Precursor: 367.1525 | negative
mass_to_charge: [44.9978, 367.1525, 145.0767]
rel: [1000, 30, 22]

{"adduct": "[M+HCOO]-", "neutral_mass": "322.1542", "formula": "C17H18N6O", "smiles": "n1nn(-c2ccccc2)cc1CNC(=O)NCCc1ccncc1", "instrument": "Orbitrap ID-X", "collision_energy": "NCE 15"}
